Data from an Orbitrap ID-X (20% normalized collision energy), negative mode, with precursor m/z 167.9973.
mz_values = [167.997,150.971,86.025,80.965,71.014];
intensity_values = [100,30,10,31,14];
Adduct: [M-H]-
Formula: C3H7NO5S
Fragments: 150.971 C3H3O5S-; 86.025 C3H4NO2-; 80.965 HO3S-; 71.014 C3H3O2-
Rdbe: 1
Class: Carboxylic acids and derivatives
Groups: carboxylic acid, primary amine, sulfonic acid
Smiles: NC(CS(=O)(=O)O)C(=O)O
Name: L-Cysteic acid
Reported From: Homo sapiens
